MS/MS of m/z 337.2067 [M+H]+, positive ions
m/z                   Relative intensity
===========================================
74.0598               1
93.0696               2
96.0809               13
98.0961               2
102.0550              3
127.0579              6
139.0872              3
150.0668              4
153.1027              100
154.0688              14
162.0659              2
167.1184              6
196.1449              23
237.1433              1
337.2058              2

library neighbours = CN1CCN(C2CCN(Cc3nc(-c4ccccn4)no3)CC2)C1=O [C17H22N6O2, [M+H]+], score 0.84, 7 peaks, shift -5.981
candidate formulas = C17H28N4OS (+3.1 ppm), C16H30ClFN2O2 (+4.3 ppm), C13H28N4O6 (-4.3 ppm), C21H30ClF (-7.7 ppm), C10H25FN10S (+7.7 ppm); 24 CHNOPSFCl formulas within 10 ppm
formula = C17H28N4OS
smiles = CC(C)(C)c1cnc(CN2CCC(N3CCCNC3=O)CC2)s1
name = 1-{1-[(5-tert-butyl-1,3-thiazol-2-yl)methyl]piperidin-4-yl}-1,3-diazinan-2-one
instrument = Bruker timsTOF Pro 2
collision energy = 40 eV
ccs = 185.9
